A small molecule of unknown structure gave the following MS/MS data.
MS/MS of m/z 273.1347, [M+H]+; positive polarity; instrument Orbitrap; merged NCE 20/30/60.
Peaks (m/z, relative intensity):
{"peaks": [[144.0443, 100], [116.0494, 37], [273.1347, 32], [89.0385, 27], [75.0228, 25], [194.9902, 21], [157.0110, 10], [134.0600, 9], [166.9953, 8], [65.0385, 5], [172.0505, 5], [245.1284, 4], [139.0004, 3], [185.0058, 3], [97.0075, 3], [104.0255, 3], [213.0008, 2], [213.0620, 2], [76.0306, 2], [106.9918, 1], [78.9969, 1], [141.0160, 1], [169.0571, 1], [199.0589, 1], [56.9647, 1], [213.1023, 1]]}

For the [M+H]+ case the neutral comes to 273.1347 - 1.0073 = 272.1274 Da.
Note: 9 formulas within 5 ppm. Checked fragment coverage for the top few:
C14H16N4O2 +0.4 ppm, 80%
C6H18ClFN8O -0.7 ppm, 53%
C9H17ClN8 +3.5 ppm, 65%
C11H17FN4O3 -3.8 ppm, 27%
Of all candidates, C14H16N4O2 explains the product ions best (+0.4 ppm, RDBE 9).
Identify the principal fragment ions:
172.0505 C9H6N3O+, loss of C5H11NO
144.0443 C9H6NO+, loss of C5H11N3O
134.0600 C8H8NO+, loss of C6H9N3O
116.0494 C8H6N+, loss of C6H11N3O2
89.0385 C7H5+, loss of C7H12N4O2
75.0228 C6H3+, loss of C8H14N4O2
65.0385 C5H5+, loss of C9H12N4O2
Which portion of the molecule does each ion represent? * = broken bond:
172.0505 *C(=O)c1cccc(-n2ccnn2)c1
75.0228 *c1cccc(*)c1
Identified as 1-{3-[(3R)-3-methoxypyrrolidine-1-carbonyl]phenyl}-1H-1,2,3-triazole (C14H16N4O2); SMILES: COC1CCN(C(=O)c2cccc(-n3ccnn3)c2)C1
